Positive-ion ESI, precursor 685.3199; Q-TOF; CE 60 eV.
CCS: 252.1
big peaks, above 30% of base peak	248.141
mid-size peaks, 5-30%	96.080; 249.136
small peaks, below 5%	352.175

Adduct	[2M+Na]+
Formula	C16H21N5O3
Fragments	96.080 C6H10N+
Groups	amide; methoxy; tertiary amine; pyridine; piperidine
Smiles	COc1ncccc1C(=O)NC1CCCN(Cc2noc(C)n2)C1
Name	2-methoxy-N-{1-[(5-methyl-1,2,4-oxadiazol-3-yl)methyl]piperidin-3-yl}pyridine-3-carboxamide
